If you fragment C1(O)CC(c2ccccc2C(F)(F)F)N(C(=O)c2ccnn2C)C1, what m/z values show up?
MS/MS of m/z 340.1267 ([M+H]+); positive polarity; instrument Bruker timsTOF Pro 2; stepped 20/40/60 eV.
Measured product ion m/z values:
# intense [> 30 %]
340.1287	109.0403
# moderate [5–30 %]
192.0817	177.0514	153.0516	133.0452	83.0609
# faint [≤ 5 %]
173.0578	168.0773
CCS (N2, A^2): 169.0
